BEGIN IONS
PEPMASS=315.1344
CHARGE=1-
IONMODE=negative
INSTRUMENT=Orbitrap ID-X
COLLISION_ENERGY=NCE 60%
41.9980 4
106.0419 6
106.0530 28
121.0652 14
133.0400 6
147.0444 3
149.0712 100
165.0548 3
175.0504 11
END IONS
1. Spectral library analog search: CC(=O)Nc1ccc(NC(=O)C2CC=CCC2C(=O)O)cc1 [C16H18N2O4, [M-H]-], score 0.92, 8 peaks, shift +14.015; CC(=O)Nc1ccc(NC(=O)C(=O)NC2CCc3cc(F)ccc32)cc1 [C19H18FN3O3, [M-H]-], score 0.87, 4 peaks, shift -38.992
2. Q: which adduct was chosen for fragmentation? [M-H]-
3. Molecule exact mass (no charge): 316.1423
4. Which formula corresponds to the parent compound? C17H20N2O4
5. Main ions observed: 175.0504 C9H7N2O2-, 149.0712 C8H9N2O-, 133.0400 C7H5N2O-, 121.0652 C8H9O-, 106.0530 C6H6N2-
6. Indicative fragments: 41.9980 = cyanate
7. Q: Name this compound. 6-[(4-acetamidophenyl)carbamoyl]-4-methylcyclohex-3-ene-1-carboxylic acid
8. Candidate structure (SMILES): CC(=O)Nc1ccc(NC(=O)C2CC(C)=CCC2C(=O)O)cc1
